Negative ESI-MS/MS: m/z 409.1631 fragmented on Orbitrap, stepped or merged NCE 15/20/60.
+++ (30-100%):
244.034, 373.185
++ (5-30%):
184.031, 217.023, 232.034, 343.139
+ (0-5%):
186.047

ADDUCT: [M+Cl]-
NEUTRAL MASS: 374.1940
PRECURSOR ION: C20H27ClFN4S-
FORMULA: C20H27FN4S
RDBE: 9
GROUPS: tertiary amine; nitrile; thioether; benzene ring; pyridine; aryl fluoride
SMILES: CCN(CC)CCCC(C)Nc1c(C#N)c(SC)nc2ccc(F)cc12
